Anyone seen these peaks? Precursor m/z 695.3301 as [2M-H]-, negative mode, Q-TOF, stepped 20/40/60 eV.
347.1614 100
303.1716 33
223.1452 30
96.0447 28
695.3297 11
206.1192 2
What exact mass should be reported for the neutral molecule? 348.1685
Candidate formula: C18H24N2O5
Tentative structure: C1CCCCCC1N1CC(C(=O)NCc2ccc(C(=O)O)o2)CC1=O
